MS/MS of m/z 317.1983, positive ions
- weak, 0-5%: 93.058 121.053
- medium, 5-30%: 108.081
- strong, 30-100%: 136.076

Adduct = [M+H]+
Formula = C17H24N4O2
Fragments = 136.076 C8H10NO+, 108.081 C7H10N+, 93.058 C6H7N+
Groups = amide
Smiles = CCc1c(C(=O)NC2CCC(Cc3nnc(C)o3)C2)ccn1C
Instrument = Bruker timsTOF Pro 2
Collision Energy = 40 eV
Ccs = 174.5
